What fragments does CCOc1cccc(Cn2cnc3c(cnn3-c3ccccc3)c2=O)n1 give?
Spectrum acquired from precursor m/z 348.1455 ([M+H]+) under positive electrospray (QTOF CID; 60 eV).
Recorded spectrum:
77.0387;4(C6H5+) 80.0498;100(C5H6N+) 81.0338;16 91.0544;3 108.0448;14(C6H6NO+) 119.0609;3 131.0608;3 186.0665;4
